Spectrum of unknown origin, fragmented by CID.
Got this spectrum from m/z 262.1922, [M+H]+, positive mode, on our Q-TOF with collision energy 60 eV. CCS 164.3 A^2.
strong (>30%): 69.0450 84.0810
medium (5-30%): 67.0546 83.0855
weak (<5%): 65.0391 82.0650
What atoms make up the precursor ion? C15H24N3O+. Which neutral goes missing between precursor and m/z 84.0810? C10H14N2O. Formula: C15H23N3O. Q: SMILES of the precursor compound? O=C(NC1CCCC1n1ccnc1)C1CCCCC1.
